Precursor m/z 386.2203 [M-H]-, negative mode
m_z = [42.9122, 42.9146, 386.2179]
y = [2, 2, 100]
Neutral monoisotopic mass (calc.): 387.2270
Which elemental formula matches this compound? C20H29N5O3
Parent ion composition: C20H28N5O3-
MS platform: Orbitrap ID-X
Which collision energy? NCE 20%
